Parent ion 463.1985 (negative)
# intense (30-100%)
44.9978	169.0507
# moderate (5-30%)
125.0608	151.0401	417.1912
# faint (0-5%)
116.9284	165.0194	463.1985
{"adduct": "[M+HCOO]-", "candidate_formulas": "C16H27F5N4O3 (-0.1 ppm), C23H30O7 (+2.7 ppm), C18H32Cl2N6O (-2.8 ppm), C18H36F2O4S2 (-4.8 ppm); 62 CHNOPSFCl formulas within 5 ppm", "formula": "C23H30O7", "neutral_losses": "CH2O2 (formic acid from the adduct) to 417.1912", "class": "Organoheterocyclic compounds > Naphthofurans", "np_class": "Terpenoids > Sesquiterpenoids > Drimane sesquiterpenoids", "groups": "ester, lactone, ketone, alcohol", "smiles": "C(=O)(C=CC=CC(=O)OC1C=C2COC(=O)C2(O)C2(C)CCCC(C)(C)C12)C(C)O", "name": "(E,E)-6-carbonyl-7-hydroxy-2,4-octadienoic acid 6-strobilactone-B ester", "reported_from": "Aspergillus ustus", "instrument": "Orbitrap ID-X", "collision_energy": "NCE 15"}
